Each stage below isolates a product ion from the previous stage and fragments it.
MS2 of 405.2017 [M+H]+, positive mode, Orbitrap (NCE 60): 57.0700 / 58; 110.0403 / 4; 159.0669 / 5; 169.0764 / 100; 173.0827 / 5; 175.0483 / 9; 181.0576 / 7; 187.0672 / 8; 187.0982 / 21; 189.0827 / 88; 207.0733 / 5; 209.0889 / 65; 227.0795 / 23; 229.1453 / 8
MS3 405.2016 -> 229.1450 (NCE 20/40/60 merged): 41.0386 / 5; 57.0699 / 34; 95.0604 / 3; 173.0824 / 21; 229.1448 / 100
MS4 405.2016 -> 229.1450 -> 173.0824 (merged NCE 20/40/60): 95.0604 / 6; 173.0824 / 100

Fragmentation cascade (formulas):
C20H24F3N6+ -(C7H7F3N2)-> C13H17N4+ -(C4H8)-> C9H9N4+
{"formula": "C20H23F3N6", "smiles": "CC(C)(C)c1ccc2nnc(C3CCN(c4ncccc4C(F)(F)F)CC3)n2n1", "name": "2-(4-{6-tert-butyl-[1,2,4]triazolo[4,3-b]pyridazin-3-yl}piperidin-1-yl)-3-(trifluoromethyl)pyridine"}
